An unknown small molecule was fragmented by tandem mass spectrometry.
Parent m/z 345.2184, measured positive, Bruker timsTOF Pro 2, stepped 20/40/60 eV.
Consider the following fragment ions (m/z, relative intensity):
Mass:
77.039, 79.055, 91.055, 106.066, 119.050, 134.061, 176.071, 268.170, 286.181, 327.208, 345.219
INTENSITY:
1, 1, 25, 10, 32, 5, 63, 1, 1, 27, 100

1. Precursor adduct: [M+H]+
2. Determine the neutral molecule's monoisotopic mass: 344.2100
3. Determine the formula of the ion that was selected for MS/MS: C20H29N2O3+
4. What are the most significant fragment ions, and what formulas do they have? 327.208 C20H27N2O2+; 176.071 C10H10NO2+; 134.061 C8H8NO+; 119.050 C8H7O+; 106.066 C7H8N+; 91.055 C7H7+
5. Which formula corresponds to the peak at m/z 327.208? C20H27N2O2+
6. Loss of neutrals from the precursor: H2O (water) to 327.208
7. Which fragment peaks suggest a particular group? 91.055 = benzyl/tropylium
8. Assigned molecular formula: C20H28N2O3
9. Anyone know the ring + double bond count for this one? 8
10. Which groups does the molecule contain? amide; alcohol; benzene ring; piperidine
11. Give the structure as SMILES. CC(=O)NCc1cccc(C(=O)N2CCC3(CCC(O)CC3)CC2)c1
12. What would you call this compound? N-[(3-{9-hydroxy-3-azaspiro[5.5]undecane-3-carbonyl}phenyl)methyl]acetamide
